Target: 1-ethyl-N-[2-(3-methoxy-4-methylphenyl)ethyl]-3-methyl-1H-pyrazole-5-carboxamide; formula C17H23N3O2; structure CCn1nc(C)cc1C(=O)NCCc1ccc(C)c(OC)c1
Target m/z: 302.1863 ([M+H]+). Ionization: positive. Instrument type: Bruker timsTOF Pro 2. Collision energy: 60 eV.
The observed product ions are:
91.0547 = 56% C7H7+;
104.0622 = 9% C8H8+;
109.0401 = 100% C5H5N2O+;
115.0548 = 20% C9H7+;
117.0705 = 23% C9H9+;
119.0495 = 10% C8H7O+;
119.0861 = 9% C9H11+;
134.0728 = 18% C7H8N3+
